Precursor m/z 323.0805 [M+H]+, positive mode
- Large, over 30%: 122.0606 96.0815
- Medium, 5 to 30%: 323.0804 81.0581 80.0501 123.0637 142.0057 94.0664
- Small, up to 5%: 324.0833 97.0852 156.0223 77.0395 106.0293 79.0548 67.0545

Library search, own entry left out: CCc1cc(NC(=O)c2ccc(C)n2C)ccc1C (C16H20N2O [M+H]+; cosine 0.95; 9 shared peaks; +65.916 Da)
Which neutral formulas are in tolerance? C9H18F3N2O3PS (+1.4 ppm), C15H15ClN2O4 (+3.7 ppm), C14H15N2O5P (+4.2 ppm), C10H15FN4O5S (-4.6 ppm), C10H13ClF2N6O2 (-7.6 ppm); 86 CHNOPSFCl formulas within 10 ppm
Give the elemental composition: C15H15ClN2O4
Fragmentation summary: 142.0057 C6H5ClNO+; 122.0606 C7H8NO+; 96.0815 C6H10N+; 94.0664 C6H8N+; 81.0581 C5H7N+; 80.0501 C5H6N+
Enter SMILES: c1c(NC(=O)c2cc(C)[nH]c2C)ccc(OCC(=O)O)c1Cl
MS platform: Bruker timsTOF Pro 2
Energy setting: stepped 20/40/60 eV
